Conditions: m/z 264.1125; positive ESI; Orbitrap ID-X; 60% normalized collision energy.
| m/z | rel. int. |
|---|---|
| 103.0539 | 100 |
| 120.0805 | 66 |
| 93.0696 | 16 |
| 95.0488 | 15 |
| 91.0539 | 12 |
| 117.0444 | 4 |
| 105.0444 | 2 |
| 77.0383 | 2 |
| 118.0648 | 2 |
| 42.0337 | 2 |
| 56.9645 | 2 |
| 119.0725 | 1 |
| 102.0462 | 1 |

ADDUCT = [M+H-H2O]+
FORMULA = C16H15N3O2
GROUPS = alcohol, nitrile, urea, benzene ring
SMILES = N#Cc1ccc(NC(=O)NCC(O)c2ccccc2)cc1
